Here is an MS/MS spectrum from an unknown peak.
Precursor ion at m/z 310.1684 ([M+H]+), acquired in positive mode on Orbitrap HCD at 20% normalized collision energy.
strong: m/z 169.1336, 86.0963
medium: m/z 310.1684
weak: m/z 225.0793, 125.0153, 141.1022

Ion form [M+H]+; neutral M computed as 310.1684 - 1.0073 = 309.1611.
Accurate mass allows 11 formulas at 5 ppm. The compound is C16H24ClN3O (+1.1 ppm, 6 rings plus double bonds).
Breaking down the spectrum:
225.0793 C11H14ClN2O+, loss of piperidine (C5H11N)
169.1336 C9H17N2O+, loss of C7H8ClN
86.0963 C5H12N+, loss of C11H13ClN2O
Substructure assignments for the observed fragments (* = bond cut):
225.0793 *C(=O)C(N)CCNCc1ccc(Cl)cc1
169.1336 *CCC(N)C(=O)N1CCCCC1
86.0963 *N1CCCCC1
Formula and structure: C16H24ClN3O; NC(CCNCc1ccc(Cl)cc1)C(=O)N1CCCCC1
